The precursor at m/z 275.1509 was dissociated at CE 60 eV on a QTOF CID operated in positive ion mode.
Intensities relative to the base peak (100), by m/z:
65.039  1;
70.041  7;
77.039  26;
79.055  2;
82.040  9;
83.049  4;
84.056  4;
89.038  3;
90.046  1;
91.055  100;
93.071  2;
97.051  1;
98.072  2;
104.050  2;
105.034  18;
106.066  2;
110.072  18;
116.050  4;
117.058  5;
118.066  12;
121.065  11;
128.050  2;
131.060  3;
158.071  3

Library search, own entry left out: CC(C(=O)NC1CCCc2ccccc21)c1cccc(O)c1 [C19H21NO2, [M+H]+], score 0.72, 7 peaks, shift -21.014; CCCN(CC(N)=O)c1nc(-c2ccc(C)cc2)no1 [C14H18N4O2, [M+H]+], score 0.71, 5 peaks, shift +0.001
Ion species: [M+H]+
Mass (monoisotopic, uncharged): 274.1430
What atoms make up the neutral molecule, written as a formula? C14H18N4O2
Note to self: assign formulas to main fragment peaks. 121.065 C8H9O+, 118.066 C8H8N+, 110.072 C5H8N3+, 105.034 C7H5O+, 91.055 C7H7+, 82.040 C3H4N3+, 77.039 C6H5+, 70.041 C2H4N3+
Anyone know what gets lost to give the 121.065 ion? C6H10N4O
Fingerprint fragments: 91.055 = benzyl/tropylium, 77.039 = phenyl
RDB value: 8
Can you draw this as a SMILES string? n1(CC)cnnc1CNC(=O)C(OC)c1ccccc1
